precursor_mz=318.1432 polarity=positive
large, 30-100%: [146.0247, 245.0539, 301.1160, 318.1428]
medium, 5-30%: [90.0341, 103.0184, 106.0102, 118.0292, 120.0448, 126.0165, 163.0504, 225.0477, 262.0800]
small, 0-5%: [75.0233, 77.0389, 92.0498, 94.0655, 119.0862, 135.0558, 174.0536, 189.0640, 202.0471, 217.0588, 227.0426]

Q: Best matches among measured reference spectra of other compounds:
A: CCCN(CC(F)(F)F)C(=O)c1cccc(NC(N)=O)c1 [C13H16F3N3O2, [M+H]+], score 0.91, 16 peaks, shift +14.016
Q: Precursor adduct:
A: [M+H]+
Q: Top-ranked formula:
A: C14H18F3N3O2
Q: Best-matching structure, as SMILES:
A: CC(C)CN(CC(F)(F)F)C(=O)c1cccc(NC(N)=O)c1
Q: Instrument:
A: Bruker timsTOF Pro 2
Q: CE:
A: 20/40/60 eV combined
Q: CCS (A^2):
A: 168.5
